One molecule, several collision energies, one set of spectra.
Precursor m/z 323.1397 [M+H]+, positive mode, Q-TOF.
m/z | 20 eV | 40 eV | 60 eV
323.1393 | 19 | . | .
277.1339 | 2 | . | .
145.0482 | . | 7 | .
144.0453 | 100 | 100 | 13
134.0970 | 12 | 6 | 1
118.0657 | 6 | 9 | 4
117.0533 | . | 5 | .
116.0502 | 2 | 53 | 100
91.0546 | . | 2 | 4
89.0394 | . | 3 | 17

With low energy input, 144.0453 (C9H6NO+) is the prominent product ion; with high energy input, 116.0502 (C8H6N+) is.
FORMULA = C19H18N2O3
SMILES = CC(C)(C(=O)O)c1ccc(NC(=O)c2cccc3cc[nH]c23)cc1
